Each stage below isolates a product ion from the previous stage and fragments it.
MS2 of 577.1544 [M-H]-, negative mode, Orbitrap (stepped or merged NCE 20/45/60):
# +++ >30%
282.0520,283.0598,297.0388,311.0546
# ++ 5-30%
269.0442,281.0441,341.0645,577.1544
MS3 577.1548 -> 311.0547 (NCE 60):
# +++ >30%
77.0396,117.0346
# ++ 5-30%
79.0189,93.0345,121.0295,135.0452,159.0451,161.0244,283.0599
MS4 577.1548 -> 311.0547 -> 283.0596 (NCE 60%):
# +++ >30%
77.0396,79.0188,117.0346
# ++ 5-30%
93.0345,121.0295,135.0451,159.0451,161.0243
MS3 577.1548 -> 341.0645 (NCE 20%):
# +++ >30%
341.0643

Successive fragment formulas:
C27H29O14- -(C10H18O8)-> C17H11O6- -(CO)-> C16H11O5-
C27H29O14- -(C9H16O7)-> C18H13O7-
Based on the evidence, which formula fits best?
C27H30O14
SMILES:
CC1OC(Oc2cc(O)c3c(=O)cc(-c4ccc(O)cc4)oc3c2C2OC(CO)C(O)C(O)C2O)C(O)C(O)C1O
